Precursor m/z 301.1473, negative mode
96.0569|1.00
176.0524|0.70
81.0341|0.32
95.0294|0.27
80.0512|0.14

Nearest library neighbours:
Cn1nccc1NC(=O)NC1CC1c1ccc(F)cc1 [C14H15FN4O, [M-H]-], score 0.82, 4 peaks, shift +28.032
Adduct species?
[M-H]-
Candidate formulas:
C16H19FN4O (+0.9 ppm), C13H25F3O2S (+6.1 ppm), C16H24F2OS (+9.9 ppm); 25 CHNOPSFCl formulas within 10 ppm
Which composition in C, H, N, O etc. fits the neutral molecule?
C16H19FN4O
Please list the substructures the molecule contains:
urea; benzene ring; pyrazole; aryl fluoride
Canonical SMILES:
Cn1cc(NC(=O)NC(c2ccc(F)cc2)C2CCC2)cn1
Instrument:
Bruker timsTOF Pro 2
Energy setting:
40 eV
CCS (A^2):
179.0
